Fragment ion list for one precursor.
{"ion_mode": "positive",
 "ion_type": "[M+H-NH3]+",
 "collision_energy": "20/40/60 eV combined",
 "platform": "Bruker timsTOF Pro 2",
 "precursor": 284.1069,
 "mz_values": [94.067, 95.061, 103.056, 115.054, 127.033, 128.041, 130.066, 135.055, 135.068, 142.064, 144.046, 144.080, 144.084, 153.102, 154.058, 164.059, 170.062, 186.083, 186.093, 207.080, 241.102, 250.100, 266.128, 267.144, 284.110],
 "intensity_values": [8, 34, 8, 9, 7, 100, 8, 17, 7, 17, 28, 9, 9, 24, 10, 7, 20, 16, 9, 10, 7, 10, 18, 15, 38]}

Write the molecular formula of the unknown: C12H20N4O3S
In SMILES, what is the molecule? COCCn1c(SC(C)C(=O)NC(N)=O)nc(C)c1C
Library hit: (2-{[1-(2-methoxyethyl)-4,5-dimethyl-1H-imidazol-2-yl]sulfanyl}propanoyl)urea
